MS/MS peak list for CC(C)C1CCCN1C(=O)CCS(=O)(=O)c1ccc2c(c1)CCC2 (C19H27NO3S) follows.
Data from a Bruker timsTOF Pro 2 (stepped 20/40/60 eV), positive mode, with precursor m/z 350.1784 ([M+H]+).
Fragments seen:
DOMINANT (above 30% of base peak): [165.038 [C9H9OS+],168.139 [C10H18NO+],350.179 [C19H28NO3S+]]
INTERMEDIATE (5-30%): [114.129 [C7H16N+],116.063 [C9H8+],237.059 [C12H13O3S+]]
MINOR (below 5%): [97.102 [C7H13+],115.055 [C9H7+],137.043 [C8H9S+],147.027 [C9H7S+]]
Ion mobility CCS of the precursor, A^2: 189.2
